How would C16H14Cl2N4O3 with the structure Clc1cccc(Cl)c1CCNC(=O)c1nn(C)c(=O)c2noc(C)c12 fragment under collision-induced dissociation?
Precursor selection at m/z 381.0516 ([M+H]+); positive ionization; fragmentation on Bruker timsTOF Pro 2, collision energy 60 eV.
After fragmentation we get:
**large (> 30 %)** 137.016 [C8H6Cl+]; 102.047 [C8H6+]; 101.039 [C8H5+]
**medium (5–30 %)** 172.993 [C8H7Cl2+]; 150.031 [C6H4N3O2+]; 81.045; 75.023 [C6H3+]; 67.030
**small (≤ 5 %)** 166.061 [C7H8N3O2+]; 158.977 [C7H5Cl2+]; 136.051 [C6H6N3O+]; 129.045; 108.056 [C5H6N3+]; 95.025; 80.037; 74.015 [C6H2+]
CCS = 181.7
